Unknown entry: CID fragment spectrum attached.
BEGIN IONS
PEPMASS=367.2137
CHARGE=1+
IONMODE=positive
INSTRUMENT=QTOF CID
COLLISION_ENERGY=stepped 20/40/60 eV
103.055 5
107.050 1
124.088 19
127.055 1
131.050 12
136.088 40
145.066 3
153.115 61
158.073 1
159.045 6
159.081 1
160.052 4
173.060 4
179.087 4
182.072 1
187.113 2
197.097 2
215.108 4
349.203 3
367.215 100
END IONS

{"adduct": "[M+H]+", "formula": "C21H26N4O2", "smiles": "CC1(C)CC2(CC2C(=O)NCc2nnc3n2CCCC3)c2ccccc2O1"}
